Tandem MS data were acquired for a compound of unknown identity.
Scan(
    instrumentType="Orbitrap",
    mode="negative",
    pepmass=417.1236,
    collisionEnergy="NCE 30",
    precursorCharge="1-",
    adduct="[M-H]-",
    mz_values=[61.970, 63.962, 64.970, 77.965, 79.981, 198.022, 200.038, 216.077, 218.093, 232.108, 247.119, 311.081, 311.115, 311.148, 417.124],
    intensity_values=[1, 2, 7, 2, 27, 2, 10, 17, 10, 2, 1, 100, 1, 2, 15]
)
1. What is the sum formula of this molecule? C19H22N4O5S
2. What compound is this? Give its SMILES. COc1ccccc1CNS(=O)(=O)c1cc(-c2[nH]ncc2C(=O)N(C)C)oc1C
3. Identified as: 5-(4-{[(2-METHOXYPHENYL)METHYL]SULFAMOYL}-5-METHYLFURAN-2-YL)-N,N-DIMETHYL-1H-PYRAZOLE-4-CARBOXAMIDE
